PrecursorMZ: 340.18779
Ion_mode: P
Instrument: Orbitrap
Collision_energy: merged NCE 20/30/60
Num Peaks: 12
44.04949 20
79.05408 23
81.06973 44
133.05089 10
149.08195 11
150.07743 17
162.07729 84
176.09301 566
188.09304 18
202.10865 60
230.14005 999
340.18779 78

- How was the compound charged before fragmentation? [M+H]+
- Based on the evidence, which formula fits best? C17H21N7O
- SMILES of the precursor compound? Cc1cnc(OCC2CCCN(c3ncnc4c3cnn4C)C2)nc1
